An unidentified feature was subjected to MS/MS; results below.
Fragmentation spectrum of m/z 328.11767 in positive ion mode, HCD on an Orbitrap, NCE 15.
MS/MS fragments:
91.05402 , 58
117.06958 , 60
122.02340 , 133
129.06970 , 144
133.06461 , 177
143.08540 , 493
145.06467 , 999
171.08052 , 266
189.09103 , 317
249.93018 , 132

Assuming [M+H]+, what neutral mass results? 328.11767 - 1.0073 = 327.1104 Da.
There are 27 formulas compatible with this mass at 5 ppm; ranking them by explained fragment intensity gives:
C18H17NO5 -0.9 ppm, 95%
C13H18ClN5O3 +1.8 ppm, 95%
C12H18N5O4P +2.3 ppm, 95%
C11H14FN7O4 +3.9 ppm, 95%
Fragment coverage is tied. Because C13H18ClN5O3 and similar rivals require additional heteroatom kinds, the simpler C18H17NO5 is chosen (-0.9 ppm; RDBE 11).
Taking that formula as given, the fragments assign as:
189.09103 C12H13O2+, loss of C6H5NO3
171.08052 C12H11O+, loss of C6H7NO4
145.06467 C10H9O+, loss of C8H9NO4
143.08540 C11H11+, loss of C7H7NO5
133.06461 C9H9O+, loss of C9H9NO4
Structural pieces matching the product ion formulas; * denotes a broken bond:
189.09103 *CC1CC(Cc2ccccc2)C(=O)O1
145.06467 *CC(Cc1ccccc1)C(*)=O
133.06461 *C(=O)C(*)Cc1ccccc1
The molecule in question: 3BDO (C18H17NO5), SMILES O=C1OC(COc2ccccc2[N+](=O)[O-])CC1Cc1ccccc1.
State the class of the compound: Nitrobenzenes
